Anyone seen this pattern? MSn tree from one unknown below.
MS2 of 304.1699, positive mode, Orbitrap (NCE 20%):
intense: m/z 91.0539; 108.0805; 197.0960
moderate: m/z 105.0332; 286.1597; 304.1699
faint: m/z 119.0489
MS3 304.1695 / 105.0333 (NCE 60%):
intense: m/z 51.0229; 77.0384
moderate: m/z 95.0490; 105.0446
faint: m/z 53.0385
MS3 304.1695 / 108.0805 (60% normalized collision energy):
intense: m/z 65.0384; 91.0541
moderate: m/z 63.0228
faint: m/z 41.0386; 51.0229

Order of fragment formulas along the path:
C21H22NO+, minus C14H17N gives C7H5O+
C21H22NO+, minus C14H12O gives C7H10N+
adduct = [M+H]+
formula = C21H21NO
name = 2-(benzylamino)-1,2-diphenylethanol
smiles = OC(c1ccccc1)C(NCc1ccccc1)c1ccccc1
